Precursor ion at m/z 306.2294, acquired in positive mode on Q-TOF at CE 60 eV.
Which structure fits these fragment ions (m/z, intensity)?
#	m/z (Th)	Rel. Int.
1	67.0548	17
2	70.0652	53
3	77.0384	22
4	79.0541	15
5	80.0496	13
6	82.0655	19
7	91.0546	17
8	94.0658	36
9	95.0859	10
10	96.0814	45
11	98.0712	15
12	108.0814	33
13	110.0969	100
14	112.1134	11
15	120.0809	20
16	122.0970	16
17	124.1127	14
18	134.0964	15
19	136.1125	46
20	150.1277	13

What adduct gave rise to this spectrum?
[M+H]+
Which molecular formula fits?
C16H27N5O
Resolved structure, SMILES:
CN(C)c1noc(CN2CCC3C(CCCN3C3CC3)C2)n1
